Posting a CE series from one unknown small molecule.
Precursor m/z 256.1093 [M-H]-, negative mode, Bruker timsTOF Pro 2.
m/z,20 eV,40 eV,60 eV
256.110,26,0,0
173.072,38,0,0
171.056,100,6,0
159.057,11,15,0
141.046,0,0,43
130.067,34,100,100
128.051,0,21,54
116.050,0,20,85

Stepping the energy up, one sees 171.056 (C10H7N2O-) lose its lead to 130.067 (C9H8N-).
fragments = 173.072 C10H9N2O-; 171.056 C10H7N2O-; 159.057 C9H7N2O-; 141.046 C9H5N2-; 130.067 C9H8N-; 128.051 C9H6N-; 116.050 C8H6N-
formula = C14H15N3O2
smiles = NC(=O)c1cn(CC(=O)NC2CC2)c2ccccc12
name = 1-[(cyclopropylcarbamoyl)methyl]-1H-indole-3-carboxamide
